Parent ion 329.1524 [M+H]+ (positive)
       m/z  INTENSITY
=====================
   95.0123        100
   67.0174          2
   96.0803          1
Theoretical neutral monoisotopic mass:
328.1457
Formula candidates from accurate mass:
C13H26F2N2OS2 (-1.0 ppm), C15H24N2O4S (-1.7 ppm), C21H19F3 (+3.8 ppm); 25 CHNOPSFCl formulas within 5 ppm
Top-ranked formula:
C15H24N2O4S
Predicted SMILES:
O=S(=O)(CCCC)NCC1CCN(C(=O)c2ccoc2)CC1
Which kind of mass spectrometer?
Orbitrap ID-X
Which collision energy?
60% (normalized)
